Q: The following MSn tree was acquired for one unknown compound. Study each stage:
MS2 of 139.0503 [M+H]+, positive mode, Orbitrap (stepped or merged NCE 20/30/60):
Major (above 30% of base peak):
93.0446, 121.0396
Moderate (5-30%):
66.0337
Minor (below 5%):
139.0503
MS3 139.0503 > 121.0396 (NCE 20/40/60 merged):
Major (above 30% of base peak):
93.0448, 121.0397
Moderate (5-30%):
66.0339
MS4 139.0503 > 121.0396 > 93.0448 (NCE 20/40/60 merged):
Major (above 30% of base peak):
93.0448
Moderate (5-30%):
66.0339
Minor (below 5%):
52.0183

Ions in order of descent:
C6H7N2O2+ -(H2O)-> C6H5N2O+ -(CO)-> C5H5N2+
{"formula": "C6H6N2O2", "smiles": "O=C(O)C=Cc1cnc[nH]1", "name": "urocanic acid"}
